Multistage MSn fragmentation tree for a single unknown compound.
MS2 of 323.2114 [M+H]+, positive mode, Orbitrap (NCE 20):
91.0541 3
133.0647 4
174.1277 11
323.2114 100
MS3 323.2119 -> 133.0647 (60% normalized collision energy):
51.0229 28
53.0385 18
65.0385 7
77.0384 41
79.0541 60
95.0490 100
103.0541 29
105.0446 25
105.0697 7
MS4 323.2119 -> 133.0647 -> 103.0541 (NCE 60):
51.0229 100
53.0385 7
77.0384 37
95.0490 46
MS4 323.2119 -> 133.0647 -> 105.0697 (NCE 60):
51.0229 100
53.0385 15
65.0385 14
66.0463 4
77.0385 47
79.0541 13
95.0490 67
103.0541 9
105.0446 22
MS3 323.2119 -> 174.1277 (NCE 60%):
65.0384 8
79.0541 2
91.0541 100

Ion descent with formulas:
C21H27N2O+ -(C12H18N2)-> C9H9O+ -(CH2O)-> C8H7+
C21H27N2O+ -(C12H18N2)-> C9H9O+ -(CO)-> C8H9+
C21H27N2O+ -(C9H11NO)-> C12H16N+
1. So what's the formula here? C21H26N2O
2. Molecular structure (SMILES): Cc1cc(C)cc(C(=O)NC2CCN(Cc3ccccc3)CC2)c1
